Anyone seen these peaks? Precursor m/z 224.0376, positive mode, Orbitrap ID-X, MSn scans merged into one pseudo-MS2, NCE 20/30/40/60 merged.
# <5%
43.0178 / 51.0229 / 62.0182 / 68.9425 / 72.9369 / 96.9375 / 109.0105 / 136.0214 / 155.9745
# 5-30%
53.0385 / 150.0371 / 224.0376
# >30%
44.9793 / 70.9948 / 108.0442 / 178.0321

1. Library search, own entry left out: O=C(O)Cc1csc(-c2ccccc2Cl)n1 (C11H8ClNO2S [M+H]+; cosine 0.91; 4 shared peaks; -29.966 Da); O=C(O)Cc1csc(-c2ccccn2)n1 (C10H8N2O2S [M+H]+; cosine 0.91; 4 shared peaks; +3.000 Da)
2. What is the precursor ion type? [M+H]+
3. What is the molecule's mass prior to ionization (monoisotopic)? 223.0303
4. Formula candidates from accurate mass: C10H9NO3S (0.0 ppm), C8H3F2N5O (-1.1 ppm), C5H10ClN5OS (+3.9 ppm), C10H7ClFN3 (-4.2 ppm); 6 CHNOPSFCl formulas within 5 ppm
5. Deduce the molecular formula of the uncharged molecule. C10H9NO3S
6. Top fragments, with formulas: 178.0321 C9H8NOS+; 150.0371 C8H8NS+; 53.0385 C4H5+; 43.0178 C2H3O+
7. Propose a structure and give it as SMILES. o1c(C)ccc1-c1nc(CC(=O)O)cs1
8. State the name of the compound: [2-(5-methyl-2-furyl)-1,3-thiazol-4-yl]acetic acid
